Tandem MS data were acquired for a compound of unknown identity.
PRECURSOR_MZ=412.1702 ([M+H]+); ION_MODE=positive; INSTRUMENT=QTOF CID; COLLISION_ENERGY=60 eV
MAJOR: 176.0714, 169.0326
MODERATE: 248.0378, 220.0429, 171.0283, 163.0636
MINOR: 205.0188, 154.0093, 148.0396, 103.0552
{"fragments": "248.0378 C12H10NO3S+; 220.0429 C11H10NO2S+; 205.0188 C10H7NO2S+; 103.0552 C8H7+", "formula": "C22H25N3O3S", "smiles": "COc1ccc(-c2nc(C(=O)NCC(c3ccccc3)N(C)C)cs2)cc1OC"}
